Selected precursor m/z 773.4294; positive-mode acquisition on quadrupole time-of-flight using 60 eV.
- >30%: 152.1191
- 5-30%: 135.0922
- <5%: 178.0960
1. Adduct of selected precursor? [2M+H]+
2. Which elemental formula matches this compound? C21H27FN4O2
3. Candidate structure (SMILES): O=C(NCC1(c2ccc(F)cc2)CCOCC1)N1CCCCC1c1cc[nH]n1
